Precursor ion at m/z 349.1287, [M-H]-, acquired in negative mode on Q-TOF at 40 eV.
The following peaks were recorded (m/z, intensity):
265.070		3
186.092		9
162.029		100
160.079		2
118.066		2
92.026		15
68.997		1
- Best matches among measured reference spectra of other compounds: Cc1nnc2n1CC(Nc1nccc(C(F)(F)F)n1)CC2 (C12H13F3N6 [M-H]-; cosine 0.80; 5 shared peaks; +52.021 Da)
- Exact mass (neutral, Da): 350.1354
- what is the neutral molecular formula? C17H17F3N4O
- Suggested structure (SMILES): n1ccc(C(F)(F)F)nc1NC(C)c1ccc(NC(=O)C2CC2)cc1
- What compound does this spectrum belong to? N-[4-(1-{[4-(trifluoromethyl)pyrimidin-2-yl]amino}ethyl)phenyl]cyclopropanecarboxamide
